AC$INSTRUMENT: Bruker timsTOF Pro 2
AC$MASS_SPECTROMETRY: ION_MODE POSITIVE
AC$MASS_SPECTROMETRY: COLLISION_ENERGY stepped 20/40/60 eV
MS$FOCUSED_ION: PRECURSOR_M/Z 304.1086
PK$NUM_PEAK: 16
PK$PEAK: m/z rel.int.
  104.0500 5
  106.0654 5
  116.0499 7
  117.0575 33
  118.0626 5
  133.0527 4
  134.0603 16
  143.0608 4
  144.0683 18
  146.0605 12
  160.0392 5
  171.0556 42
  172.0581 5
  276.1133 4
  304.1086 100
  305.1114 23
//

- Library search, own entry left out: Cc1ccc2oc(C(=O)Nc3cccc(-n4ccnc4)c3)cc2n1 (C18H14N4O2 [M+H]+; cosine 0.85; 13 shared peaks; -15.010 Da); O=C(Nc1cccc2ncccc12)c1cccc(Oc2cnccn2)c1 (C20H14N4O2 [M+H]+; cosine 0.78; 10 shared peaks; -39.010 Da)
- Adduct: [M+H]+
- what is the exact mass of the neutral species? 303.1008
- Elemental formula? C18H13N3O2
- Rings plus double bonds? 14
- What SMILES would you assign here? Cc1ccc2oc(C(=O)Nc3cccc4cnccc34)cc2n1
